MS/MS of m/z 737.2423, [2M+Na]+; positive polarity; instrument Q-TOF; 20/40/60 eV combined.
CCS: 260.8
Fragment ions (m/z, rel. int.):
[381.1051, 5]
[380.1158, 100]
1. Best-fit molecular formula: C17H19N5O2S
2. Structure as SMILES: CN(C)c1ccc(C2CCCN2S(=O)(=O)c2ccccc2C#N)nn1
